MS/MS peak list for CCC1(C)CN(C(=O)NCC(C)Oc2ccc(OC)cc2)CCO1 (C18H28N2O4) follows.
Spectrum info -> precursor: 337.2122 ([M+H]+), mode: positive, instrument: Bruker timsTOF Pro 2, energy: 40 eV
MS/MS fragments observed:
Minor (≤ 5 %):
195.1502	127.0876	110.0972	100.0398	86.0975	74.0612	70.0663
Intermediate (5–30 %):
156.1029	128.1075	112.1126	88.0403	87.0814	70.0299	69.0709
Dominant (> 30 %):
213.1606	130.1234
